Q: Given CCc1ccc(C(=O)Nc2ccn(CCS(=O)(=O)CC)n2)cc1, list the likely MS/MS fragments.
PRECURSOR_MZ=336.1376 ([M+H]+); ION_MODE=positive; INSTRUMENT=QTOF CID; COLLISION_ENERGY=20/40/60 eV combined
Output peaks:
105.0710 16
133.0660 71
169.0895 10
197.0953 24
224.1190 11
225.1259 7
318.1283 55
336.1385 100
CCS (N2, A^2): 183.5
